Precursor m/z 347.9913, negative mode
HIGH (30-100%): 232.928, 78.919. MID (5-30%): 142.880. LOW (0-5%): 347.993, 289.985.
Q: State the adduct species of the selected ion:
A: [M-H]-
Q: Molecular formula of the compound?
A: C12H16BrNO4S
Q: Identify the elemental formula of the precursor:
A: C12H15BrNO4S-
Q: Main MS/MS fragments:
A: 289.985 C10H13BrNO2S-, 232.928 C7H6BrO2S-, 78.919 Br-
Q: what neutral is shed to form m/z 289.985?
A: C2H2O2
Q: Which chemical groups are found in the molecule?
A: carboxylic acid; sulfonamide; benzene ring; aryl bromide
Q: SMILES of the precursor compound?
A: CCCN(CC(=O)O)S(=O)(=O)c1cccc(C)c1Br
Q: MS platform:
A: Bruker timsTOF Pro 2
Q: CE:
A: stepped 20/40/60 eV
Q: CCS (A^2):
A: 169.2
